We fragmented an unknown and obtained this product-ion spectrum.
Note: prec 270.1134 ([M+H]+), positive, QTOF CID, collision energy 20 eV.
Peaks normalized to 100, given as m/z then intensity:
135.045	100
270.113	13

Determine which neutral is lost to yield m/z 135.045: C8H9NO
Are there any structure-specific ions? 135.045 = methylenedioxybenzyl or methoxybenzoyl
Formula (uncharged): C16H15NO3
Which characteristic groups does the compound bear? amide; methoxy; benzene ring
Molecular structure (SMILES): COc1ccccc1C(=O)N1CCOc2ccccc21
